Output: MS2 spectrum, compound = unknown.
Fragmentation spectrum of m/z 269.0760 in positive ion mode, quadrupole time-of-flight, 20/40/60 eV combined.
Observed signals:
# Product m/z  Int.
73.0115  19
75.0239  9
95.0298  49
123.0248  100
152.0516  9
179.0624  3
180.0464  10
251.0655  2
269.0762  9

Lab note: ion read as [M+H]+, so M = 269.0760 - 1.0073 = 268.0687 Da.
Accurate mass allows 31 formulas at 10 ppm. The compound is C12H13FN2O2S (+2.0 ppm, 7 rings plus double bonds).
Formulas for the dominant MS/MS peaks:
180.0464 C9H7FNO2+, loss of C3H7NS
152.0516 C8H7FNO+, loss of C4H7NOS
123.0248 C7H4FO+, loss of C5H10N2OS
95.0298 C6H4F+, loss of C6H10N2O2S
73.0115 C3H5S+, loss of C9H9FN2O2
Rough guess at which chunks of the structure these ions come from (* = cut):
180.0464 *C(=O)CNC(=O)c1ccc(F)cc1
152.0516 *CNC(=O)c1ccc(F)cc1
123.0248 *C(=O)c1ccc(F)cc1
95.0298 *c1ccc(F)cc1
Answer: C12H13FN2O2S, C1(NC(=O)CNC(=O)c2ccc(F)cc2)CSC1
